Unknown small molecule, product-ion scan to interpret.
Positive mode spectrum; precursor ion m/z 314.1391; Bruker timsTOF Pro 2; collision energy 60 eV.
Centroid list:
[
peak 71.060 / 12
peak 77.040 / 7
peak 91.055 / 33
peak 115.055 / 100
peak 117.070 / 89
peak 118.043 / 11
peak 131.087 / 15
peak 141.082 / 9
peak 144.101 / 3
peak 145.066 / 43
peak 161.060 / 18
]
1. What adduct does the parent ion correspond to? [M+H-NH3]+
2. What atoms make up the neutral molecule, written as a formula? C18H22N2O4
3. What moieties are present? amide, benzene ring, furan
4. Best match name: 4-{[2-(1-benzofuran-2-yl)propanamido]methyl}oxane-4-carboxamide
5. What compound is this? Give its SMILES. CC(C(=O)NCC1(C(N)=O)CCOCC1)c1cc2ccccc2o1
